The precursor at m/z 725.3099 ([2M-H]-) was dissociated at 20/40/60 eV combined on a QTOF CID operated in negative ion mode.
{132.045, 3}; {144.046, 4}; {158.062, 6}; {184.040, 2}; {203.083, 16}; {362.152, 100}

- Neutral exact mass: 363.1583
- Proposed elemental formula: C21H21N3O3
- Substructure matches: amide, benzene ring, pyridine
- Structure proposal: CCNC(=O)c1ccc(C)c(NC(=O)Cn2ccc(=O)c3ccccc32)c1
